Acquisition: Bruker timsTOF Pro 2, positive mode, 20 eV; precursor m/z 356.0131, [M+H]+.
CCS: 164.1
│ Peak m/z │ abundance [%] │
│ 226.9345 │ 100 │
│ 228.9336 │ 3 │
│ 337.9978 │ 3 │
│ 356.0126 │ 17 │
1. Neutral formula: C14H14BrNO5
2. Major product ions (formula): 226.9345 C8H4BrO3+
3. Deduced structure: O=C(O)C1CCCN(C(=O)c2cc3c(cc2Br)OCO3)C1
